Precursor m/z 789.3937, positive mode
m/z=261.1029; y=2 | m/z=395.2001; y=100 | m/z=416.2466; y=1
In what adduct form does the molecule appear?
[2M+H]+
Which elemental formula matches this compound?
C21H23FN6O
Which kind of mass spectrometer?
Bruker timsTOF Pro 2
Which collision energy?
40 eV
Collision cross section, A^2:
272.0
